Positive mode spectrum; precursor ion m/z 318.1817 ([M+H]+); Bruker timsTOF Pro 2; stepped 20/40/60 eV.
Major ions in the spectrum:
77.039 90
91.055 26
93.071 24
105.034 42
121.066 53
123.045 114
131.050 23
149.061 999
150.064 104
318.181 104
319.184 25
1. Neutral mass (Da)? 317.1739
2. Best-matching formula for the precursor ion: C17H24N3O3+
3. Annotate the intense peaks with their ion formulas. 149.061 C9H9O2+, 123.045 C7H7O2+, 121.066 C8H9O+, 105.034 C7H5O+, 77.039 C6H5+
4. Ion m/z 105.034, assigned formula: C7H5O+
5. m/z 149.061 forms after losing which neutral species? C8H15N3O
6. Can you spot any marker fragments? 91.055 = benzyl/tropylium; 77.039 = phenyl
7. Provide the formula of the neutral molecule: C17H23N3O3
8. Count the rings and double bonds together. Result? 8
9. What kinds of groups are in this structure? methoxy; aniline nitrogen; benzene ring; pyrazole
10. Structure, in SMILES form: COCCn1nc(C)c(NCc2ccc3c(c2)OCCO3)c1C
